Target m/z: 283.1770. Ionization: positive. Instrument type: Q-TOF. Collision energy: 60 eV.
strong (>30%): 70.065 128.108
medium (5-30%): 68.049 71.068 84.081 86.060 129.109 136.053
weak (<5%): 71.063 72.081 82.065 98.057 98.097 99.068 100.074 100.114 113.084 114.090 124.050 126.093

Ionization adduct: [M+H]+. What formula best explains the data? C13H22N4O3. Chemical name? ethyl 5-amino-1-[2-(3-methylmorpholin-4-yl)ethyl]-1H-pyrazole-4-carboxylate. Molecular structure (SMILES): CCOC(=O)c1cnn(CCN2CCOCC2C)c1N.
